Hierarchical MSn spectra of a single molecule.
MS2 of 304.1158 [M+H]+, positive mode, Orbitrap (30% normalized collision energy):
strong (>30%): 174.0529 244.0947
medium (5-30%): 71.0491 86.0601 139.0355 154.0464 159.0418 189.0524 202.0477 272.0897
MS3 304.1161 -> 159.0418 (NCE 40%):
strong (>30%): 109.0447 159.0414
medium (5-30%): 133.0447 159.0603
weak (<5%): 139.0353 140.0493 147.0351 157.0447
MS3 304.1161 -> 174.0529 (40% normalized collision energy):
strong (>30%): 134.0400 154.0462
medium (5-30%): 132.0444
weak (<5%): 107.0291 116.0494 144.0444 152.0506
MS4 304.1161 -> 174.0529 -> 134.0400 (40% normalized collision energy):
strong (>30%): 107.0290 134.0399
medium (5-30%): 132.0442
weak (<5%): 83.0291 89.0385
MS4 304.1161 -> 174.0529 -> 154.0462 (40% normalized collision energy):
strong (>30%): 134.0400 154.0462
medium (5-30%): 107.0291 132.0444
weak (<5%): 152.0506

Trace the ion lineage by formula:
C14H17F3NO3+ -(C6H11NO3)-> C8H6F3+
C14H17F3NO3+ -(C6H10O3)-> C8H7F3N+ -(F2H2)-> C8H5FN+
C14H17F3NO3+ -(C6H10O3)-> C8H7F3N+ -(FH)-> C8H6F2N+
Formula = C14H16F3NO3
Smiles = COC(C(=O)NC1CC(O)C1)c1ccccc1C(F)(F)F
